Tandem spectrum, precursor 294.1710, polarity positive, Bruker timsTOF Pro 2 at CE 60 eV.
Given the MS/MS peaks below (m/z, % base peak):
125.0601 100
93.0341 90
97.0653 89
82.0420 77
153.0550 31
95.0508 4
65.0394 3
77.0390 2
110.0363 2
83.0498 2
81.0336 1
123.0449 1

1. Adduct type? [M+H]+
2. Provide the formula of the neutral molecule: C16H23NO4
3. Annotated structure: COC(=O)c1oc(CN(CC2CCOC2)C2CC2)cc1C
